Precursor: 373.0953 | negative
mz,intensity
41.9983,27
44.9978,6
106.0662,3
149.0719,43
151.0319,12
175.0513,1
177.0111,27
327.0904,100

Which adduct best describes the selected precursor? [M+HCOO]-
Possible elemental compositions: C18H17ClN2O2 (-2.3 ppm), C11H14ClFN8O (+2.4 ppm), C11H17ClN8S (-4.4 ppm); 35 CHNOPSFCl formulas within 5 ppm
State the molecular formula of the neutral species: C18H17ClN2O2
Note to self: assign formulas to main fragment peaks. 327.0904 C18H16ClN2O2-, 177.0111 C10H6ClO-, 151.0319 C9H8Cl-, 149.0719 C8H9N2O-, 106.0662 C7H8N-, 41.9983 CNO-
Signature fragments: 41.9983 = cyanate
Putative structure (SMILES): Cc1ccc(NC(=O)C2CC2c2ccc(Cl)cc2)cc1C(N)=O
Which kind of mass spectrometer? Orbitrap ID-X, MSn scans merged into one pseudo-MS2
CE: NCE 15/20/40/60 merged
